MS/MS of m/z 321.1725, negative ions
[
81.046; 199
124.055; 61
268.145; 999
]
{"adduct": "[M-H]-", "neutral_mass": "322.1794", "formula": "C19H22N4O", "fragments": "268.145 C16H18N3O-, 81.046 C4H5N2-", "groups": "amide, nitrile, benzene ring, pyrazole", "smiles": "Cc1c(C(=O)NC2c3ccccc3CCC2C)cnn1CCC#N", "name": "1-(2-cyanoethyl)-5-methyl-N-(2-methyl-1,2,3,4-tetrahydronaphthalen-1-yl)-1H-pyrazole-4-carboxamide", "instrument": "Bruker timsTOF Pro 2", "collision_energy": "stepped 20/40/60 eV", "ccs": "186.2"}
